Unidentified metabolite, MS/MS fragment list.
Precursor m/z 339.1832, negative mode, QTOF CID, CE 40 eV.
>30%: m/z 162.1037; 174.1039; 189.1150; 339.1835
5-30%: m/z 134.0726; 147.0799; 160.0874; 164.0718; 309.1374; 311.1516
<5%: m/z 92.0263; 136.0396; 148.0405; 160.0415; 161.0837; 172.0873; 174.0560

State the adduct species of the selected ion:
[M-H]-
Which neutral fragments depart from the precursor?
C2H4 (ethylene) to 311.1516
Give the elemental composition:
C19H24N4O2
Any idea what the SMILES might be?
CCOc1cccc(C(=O)N2CCC(c3n[nH]c(C4CC4)n3)CC2)c1
